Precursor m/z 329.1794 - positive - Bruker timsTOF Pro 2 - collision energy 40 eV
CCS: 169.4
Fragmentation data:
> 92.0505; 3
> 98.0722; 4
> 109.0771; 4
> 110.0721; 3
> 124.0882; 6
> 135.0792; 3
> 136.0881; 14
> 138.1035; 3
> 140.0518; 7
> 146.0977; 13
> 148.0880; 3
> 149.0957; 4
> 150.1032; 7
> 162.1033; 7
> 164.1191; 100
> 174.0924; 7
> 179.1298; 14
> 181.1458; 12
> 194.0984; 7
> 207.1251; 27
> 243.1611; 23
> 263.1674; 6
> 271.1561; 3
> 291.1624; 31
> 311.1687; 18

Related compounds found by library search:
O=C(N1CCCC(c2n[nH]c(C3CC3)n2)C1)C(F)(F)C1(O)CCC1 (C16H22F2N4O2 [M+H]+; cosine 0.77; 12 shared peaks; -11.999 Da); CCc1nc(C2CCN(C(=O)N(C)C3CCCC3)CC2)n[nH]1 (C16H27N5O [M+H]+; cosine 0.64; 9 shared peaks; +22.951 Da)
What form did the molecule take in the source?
[M+H]+
Elemental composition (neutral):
C15H22F2N4O2
For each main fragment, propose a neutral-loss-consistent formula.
311.1687 C15H21F2N4O+, 194.0984 C8H14F2NO2+, 174.0924 C8H13FNO2+, 146.0977 C7H13FNO+, 98.0722 C4H8N3+
Parent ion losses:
H2O (water) to 311.1687
Proposed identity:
1-[4-(5-ethyl-1H-1,2,4-triazol-3-yl)piperidin-1-yl]-2,2-difluoro-2-(1-hydroxycyclobutyl)ethan-1-one
SMILES:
CCc1nc(C2CCN(C(=O)C(F)(F)C3(O)CCC3)CC2)n[nH]1
